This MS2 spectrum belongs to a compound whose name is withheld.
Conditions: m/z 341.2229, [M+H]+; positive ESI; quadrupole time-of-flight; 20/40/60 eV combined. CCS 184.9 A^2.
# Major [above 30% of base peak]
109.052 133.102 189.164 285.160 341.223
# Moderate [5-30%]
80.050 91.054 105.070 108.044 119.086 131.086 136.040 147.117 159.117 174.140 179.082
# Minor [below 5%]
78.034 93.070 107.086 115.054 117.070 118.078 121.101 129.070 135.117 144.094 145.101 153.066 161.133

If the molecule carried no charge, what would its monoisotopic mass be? 340.2151
Parent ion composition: C21H29N2O2+
Note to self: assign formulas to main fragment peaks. 285.160 C17H21N2O2+, 189.164 C14H21+, 159.117 C12H15+, 136.040 C7H6NO2+, 133.102 C10H13+, 131.086 C10H11+, 109.052 C6H7NO+, 105.070 C8H9+
Fragment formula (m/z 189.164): C14H21+
NEUTRAL_LOSSES: C4H8 (butene) to 285.160
Which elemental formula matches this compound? C21H28N2O2
Degree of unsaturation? 9
List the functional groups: amide, benzene ring, pyridine
Canonical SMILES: Cc1cc(C(C)(C)C)cc(C)c1CCNC(=O)c1ccn(C)c(=O)c1
